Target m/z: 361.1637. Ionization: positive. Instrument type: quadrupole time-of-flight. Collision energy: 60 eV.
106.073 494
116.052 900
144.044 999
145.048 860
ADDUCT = [M+Na]+
CANDIDATE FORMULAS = C19H22N4O2 (+0.6 ppm), C17H27N2O3P (-4.3 ppm), C12H19FN10O (+5.2 ppm), C16H28F2O3S (+5.2 ppm); 37 CHNOPSFCl formulas within 10 ppm
FORMULA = C19H22N4O2
FRAGMENTS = 144.044 C9H6NO+
SMILES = CCCn1cc(C(=O)N2CCCC2c2noc(C)n2)c2ccccc21
